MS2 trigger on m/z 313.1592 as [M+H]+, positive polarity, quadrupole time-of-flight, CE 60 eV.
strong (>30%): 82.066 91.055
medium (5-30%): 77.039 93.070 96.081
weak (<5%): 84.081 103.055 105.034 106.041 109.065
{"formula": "C15H24N2O3S", "smiles": "CNCC1CCCN(S(=O)(=O)c2cc(C)ccc2OC)C1"}
